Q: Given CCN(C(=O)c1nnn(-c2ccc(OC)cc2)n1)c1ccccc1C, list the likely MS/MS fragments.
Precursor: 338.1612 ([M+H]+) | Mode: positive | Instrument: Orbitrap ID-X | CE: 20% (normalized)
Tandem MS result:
122.060:100 135.055:24 162.091:14 134.060:8 125.059:6 123.068:3 159.055:3 193.061:2 136.112:2 175.050:2 338.158:2
